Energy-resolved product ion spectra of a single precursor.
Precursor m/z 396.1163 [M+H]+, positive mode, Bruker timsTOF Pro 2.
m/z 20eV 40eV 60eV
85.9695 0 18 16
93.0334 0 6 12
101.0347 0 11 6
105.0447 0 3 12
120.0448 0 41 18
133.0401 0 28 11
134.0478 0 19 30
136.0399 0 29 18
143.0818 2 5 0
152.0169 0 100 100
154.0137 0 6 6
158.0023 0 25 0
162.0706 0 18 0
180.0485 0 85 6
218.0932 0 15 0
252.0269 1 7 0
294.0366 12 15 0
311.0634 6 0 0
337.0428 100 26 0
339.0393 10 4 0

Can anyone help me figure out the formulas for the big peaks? 337.0428 C13H13N4O3S2+; 294.0366 C12H12N3O2S2+; 120.0448 C7H6NO+; 101.0347 C3H5N2O2+; 93.0334 C6H5O+; 85.9695 C2NOS+. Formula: C16H21N5O3S2. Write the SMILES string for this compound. CCOc1ccccc1Nc1nnc(SCC(=O)NC(=O)NC(C)C)s1. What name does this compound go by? 1-[2-({5-[(2-ethoxyphenyl)amino]-1,3,4-thiadiazol-2-yl}sulfanyl)acetyl]-3-(propan-2-yl)urea.
